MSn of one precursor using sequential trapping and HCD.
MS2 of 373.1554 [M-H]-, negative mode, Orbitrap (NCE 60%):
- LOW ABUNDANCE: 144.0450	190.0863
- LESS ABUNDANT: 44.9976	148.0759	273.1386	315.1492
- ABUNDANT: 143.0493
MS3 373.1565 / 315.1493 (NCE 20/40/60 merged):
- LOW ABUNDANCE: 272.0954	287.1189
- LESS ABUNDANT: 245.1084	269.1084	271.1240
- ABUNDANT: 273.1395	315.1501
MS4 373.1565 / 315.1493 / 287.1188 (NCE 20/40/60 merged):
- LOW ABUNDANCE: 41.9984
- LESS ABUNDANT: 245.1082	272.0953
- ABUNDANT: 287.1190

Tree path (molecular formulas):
C23H21N2O3-, minus C2H2O2 gives C21H19N2O-, minus C2H4 gives C19H15N2O-
{"formula": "C23H22N2O3", "smiles": "CC(=O)N1CCCc2ccc(NC(=O)COc3ccc4ccccc4c3)cc21"}
